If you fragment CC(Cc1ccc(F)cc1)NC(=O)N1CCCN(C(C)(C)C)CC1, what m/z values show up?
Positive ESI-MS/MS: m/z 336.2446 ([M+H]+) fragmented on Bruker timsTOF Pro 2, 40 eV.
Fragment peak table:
84.0817; 0.027 C5H10N+
99.0928; 0.022 C5H11N2+
101.1083; 1.000 C5H13N2+
127.0875; 0.032 C6H11N2O+
157.1710; 0.146 C9H21N2+
CCS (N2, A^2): 175.1
